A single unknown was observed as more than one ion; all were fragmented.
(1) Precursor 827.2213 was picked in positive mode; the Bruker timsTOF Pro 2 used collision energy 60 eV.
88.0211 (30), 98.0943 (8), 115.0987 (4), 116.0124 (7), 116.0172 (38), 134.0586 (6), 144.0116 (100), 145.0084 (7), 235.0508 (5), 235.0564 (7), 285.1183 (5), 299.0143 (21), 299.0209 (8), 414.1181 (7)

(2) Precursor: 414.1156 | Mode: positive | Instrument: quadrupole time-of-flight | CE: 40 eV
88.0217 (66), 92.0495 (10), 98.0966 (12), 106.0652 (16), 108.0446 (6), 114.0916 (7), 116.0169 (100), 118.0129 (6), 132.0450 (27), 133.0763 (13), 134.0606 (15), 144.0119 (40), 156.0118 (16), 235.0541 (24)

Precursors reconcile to 413.1070 from 827.2213 as [2M+H]+; 413.1083 from 414.1156 as [M+H]+.
Write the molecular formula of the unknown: C17H23N3O5S2. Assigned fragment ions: from the [M+H]+ precursor, 235.0541 C11H11N2O2S+; 144.0119 C5H6NO2S+; 132.0450 C8H6NO+; 116.0169 C4H6NOS+; 88.0217 C3H6NS+. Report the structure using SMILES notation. C(C(=O)Nc1ccc(S(=O)(=O)N2CC(C)OC(C)C2)cc1)N1CSCC1=O.
